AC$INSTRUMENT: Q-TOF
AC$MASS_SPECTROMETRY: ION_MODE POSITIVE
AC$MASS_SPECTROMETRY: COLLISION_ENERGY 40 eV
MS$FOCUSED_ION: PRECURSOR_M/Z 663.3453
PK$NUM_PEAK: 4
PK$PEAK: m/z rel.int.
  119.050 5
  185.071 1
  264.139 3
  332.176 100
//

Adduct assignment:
[2M+H]+
What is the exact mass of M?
331.1685
Formula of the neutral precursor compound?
C21H21N3O
Give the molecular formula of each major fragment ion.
332.176 C21H22N3O+, 119.050 C8H7O+
Functional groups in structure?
amide; benzene ring; pyrrolidine; imidazole
In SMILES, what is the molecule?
O=C(c1cccc(Cn2ccnc2)c1)N1CCC(c2ccccc2)C1
